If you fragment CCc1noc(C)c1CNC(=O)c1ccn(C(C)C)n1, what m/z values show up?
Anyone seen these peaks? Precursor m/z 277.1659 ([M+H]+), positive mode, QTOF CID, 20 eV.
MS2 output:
tall: m/z 96.0448 [C5H6NO+] 137.0715 [C7H9N2O+] 154.0980 [C7H12N3O+]
medium: m/z 124.0762 [C7H10NO+] 166.0982 [C8H12N3O+] 277.1661 [C14H21N4O2+]
short: m/z 95.0246 [C4H3N2O+] 112.0758 [C6H10NO+]
